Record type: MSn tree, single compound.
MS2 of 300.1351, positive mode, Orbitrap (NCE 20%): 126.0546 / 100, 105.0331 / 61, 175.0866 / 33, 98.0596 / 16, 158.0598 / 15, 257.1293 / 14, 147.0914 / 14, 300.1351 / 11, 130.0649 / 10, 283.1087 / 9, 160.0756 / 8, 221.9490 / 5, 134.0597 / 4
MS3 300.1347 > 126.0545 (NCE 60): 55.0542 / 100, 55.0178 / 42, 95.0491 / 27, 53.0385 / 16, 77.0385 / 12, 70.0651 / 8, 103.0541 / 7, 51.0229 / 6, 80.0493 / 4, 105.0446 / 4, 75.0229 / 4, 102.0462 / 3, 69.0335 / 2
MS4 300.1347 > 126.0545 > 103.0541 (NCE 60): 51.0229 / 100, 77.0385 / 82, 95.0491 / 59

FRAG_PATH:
C16H18N3O3+ -(C10H10N2O)-> C6H8NO2+
1. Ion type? [M+H]+
2. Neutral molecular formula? C16H17N3O3
3. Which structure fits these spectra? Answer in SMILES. C1C(=O)NCCC1C(=O)Nc1c(C)noc1-c1ccccc1
